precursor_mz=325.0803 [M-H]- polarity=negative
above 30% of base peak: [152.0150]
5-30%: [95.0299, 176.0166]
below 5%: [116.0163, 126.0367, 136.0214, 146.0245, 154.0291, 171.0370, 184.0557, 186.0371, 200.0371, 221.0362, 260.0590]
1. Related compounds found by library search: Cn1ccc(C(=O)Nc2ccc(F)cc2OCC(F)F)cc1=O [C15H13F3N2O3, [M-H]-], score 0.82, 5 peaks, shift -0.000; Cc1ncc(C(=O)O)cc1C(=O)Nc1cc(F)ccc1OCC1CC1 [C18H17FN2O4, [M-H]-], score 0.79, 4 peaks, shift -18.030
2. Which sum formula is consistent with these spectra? C15H13F3N2O3
3. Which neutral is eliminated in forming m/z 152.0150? C8H9F2NO
4. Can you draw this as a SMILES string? Cn1cc(C(=O)Nc2ccc(F)cc2OCC(F)F)ccc1=O
5. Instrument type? Bruker timsTOF Pro 2
6. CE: 60 eV
7. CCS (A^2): 178.8
